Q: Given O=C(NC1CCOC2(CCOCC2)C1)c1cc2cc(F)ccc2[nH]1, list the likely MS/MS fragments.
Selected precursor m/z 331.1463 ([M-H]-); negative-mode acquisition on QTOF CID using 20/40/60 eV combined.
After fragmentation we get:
medium [5-30%] | 114.0349 [C8H4N-] 231.0895
large [>30%] | 134.0401 [C8H5FN-] 331.1469 [C18H20FN2O3-]
